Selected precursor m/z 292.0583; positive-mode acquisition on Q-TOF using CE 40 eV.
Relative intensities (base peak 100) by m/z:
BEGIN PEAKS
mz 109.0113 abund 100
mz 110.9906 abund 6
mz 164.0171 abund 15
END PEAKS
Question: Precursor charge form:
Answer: [M+H]+
Question: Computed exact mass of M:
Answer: 291.0500
Question: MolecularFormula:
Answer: C13H13N3OS2
Question: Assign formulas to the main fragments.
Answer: 164.0171 C8H6NOS+
Question: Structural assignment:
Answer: CCn1ccnc1SCc1ncc(-c2cccs2)o1
